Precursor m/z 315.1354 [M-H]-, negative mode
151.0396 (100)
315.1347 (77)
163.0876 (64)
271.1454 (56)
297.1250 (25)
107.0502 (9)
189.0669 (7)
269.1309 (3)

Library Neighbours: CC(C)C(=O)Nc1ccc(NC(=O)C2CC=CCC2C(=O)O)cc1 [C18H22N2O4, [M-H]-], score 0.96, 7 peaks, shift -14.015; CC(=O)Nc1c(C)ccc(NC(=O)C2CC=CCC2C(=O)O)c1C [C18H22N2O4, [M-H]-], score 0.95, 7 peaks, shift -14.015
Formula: C17H20N2O4
Precursor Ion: C17H19N2O4-
Fragments: 297.1250 C17H17N2O3-; 271.1454 C16H19N2O2-; 163.0876 C9H11N2O-; 151.0396 C8H7O3-; 107.0502 C7H7O-
Neutral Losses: H2O (water) to 297.1250, CO2 (carbon dioxide) to 271.1454
Smiles: CCC(=O)Nc1ccc(NC(=O)C2CC=CCC2C(=O)O)cc1
Instrument: Bruker timsTOF Pro 2
Collision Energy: 20 eV
Ccs: 182.8
